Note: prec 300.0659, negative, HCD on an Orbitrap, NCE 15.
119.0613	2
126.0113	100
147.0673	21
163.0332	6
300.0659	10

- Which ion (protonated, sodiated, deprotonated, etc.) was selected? [M-H]-
- Candidate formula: C14H12ClN5O
- What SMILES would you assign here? Cn1nnc2cc(NC(=O)Nc3ccc(Cl)cc3)ccc21
